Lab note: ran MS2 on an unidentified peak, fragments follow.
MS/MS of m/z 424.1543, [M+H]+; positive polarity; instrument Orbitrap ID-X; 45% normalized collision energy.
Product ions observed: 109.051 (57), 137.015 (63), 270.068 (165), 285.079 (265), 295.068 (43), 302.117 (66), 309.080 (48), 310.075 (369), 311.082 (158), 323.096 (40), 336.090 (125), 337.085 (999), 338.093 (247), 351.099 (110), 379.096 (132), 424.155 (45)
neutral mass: 423.1462
precursor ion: C22H23ClN5O2+
fragments: 379.096 C20H16ClN4O2+; 337.085 C18H14ClN4O+; 336.090 C19H15ClN3O+; 310.075 C17H13ClN3O+; 309.080 C18H14ClN2O+; 302.117 C15H17ClN5+; 285.079 C16H14ClN2O+; 270.068 C16H13ClNO+
neutral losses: C2H7N (dimethylamine or ethylamine) to 379.096
formula: C22H22ClN5O2
rdbe: 14
class: Organoheterocyclic compounds > Benzodiazepines > 1,4-benzodiazepines
groups: amide, methoxy, benzene ring, aryl chloride
smiles: CCNC(=O)CC1N=C(c2ccc(Cl)cc2)c2cc(OC)ccc2-n2c(C)nnc21
